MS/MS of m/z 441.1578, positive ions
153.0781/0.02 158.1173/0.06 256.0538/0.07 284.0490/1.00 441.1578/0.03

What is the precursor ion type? [M+H]+
Anyone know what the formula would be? C22H24N4O4S
Which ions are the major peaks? 284.0490 C14H10N3O2S+, 256.0538 C13H10N3OS+, 158.1173 C8H16NO2+
Assigned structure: CCOC(=O)C1CCN(C(=O)Cn2nc(C)c3sc(-c4ccccc4)nc3c2=O)CC1
What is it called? ETHYL 1-(2-{7-METHYL-4-OXO-2-PHENYL-4H,5H-[1,3]THIAZOLO[4,5-D]PYRIDAZIN-5-YL}ACETYL)PIPERIDINE-4-CARBOXYLATE
Which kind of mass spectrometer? Orbitrap ID-X
Collision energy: NCE 15
